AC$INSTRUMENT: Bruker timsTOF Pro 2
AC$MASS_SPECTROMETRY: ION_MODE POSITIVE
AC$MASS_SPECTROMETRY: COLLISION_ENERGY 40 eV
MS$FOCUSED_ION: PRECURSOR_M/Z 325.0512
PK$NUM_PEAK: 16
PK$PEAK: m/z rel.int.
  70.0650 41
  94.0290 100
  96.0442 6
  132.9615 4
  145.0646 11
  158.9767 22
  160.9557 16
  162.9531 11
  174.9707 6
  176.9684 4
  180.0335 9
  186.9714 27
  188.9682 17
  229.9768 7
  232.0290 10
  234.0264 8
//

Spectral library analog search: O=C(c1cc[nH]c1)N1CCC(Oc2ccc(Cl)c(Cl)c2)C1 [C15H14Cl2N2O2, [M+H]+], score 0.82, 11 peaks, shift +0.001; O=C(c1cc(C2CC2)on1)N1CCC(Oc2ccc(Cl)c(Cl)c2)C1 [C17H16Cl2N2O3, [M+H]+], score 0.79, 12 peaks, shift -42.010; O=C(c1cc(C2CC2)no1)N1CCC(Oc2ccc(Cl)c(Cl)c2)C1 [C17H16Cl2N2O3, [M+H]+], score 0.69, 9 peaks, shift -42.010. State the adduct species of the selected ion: [M+H]+. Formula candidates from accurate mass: C6H16Cl2FN6O2P (+1.8 ppm), C15H14Cl2N2O2 (+2.1 ppm), C16H11F3O2S (+2.3 ppm), C13H19Cl2O3P (-3.0 ppm); 113 CHNOPSFCl formulas within 10 ppm. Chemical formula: C15H14Cl2N2O2. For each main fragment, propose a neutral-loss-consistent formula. 232.0290 C10H12Cl2NO+; 229.9768 C9H6Cl2NO2+; 186.9714 C8H5Cl2O+; 160.9557 C6H3Cl2O+; 158.9767 C7H5Cl2+; 145.0646 C10H9O+; 94.0290 C5H4NO+; 70.0650 C4H8N+. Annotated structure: O=C(c1ccc[nH]1)N1CCC(Oc2ccc(Cl)c(Cl)c2)C1.
